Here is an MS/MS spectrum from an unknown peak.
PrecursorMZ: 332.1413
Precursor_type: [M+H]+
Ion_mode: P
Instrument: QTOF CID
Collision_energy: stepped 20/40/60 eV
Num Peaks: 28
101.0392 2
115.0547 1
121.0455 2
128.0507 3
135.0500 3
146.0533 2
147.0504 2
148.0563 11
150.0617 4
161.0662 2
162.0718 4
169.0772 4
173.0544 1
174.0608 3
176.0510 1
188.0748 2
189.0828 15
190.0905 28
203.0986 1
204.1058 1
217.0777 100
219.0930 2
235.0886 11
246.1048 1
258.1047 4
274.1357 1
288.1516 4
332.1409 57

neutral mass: 331.1332
neutral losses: CO2 (carbon dioxide) to 288.1516
formula: C17H18FN3O3
rdbe: 10
smiles: Cc1cc(C)n(-c2ccc(C(=O)N(CC(=O)O)C3CC3)cc2F)n1
name: 2-{N-cyclopropyl-1-[4-(3,5-dimethyl-1H-pyrazol-1-yl)-3-fluorophenyl]formamido}acetic acid
